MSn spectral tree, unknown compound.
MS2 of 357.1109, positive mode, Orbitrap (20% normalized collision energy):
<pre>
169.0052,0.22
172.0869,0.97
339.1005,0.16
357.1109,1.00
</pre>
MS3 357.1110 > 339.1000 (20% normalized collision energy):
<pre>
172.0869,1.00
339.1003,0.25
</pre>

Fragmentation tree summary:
C18H18ClN4O2+ -(H2O)-> C18H16ClN4O+
ADDUCT: [M+H]+
FORMULA: C18H17ClN4O2
SMILES: COc1cc(Cl)cc(C(=O)NCCc2nc(-c3ccccc3)n[nH]2)c1
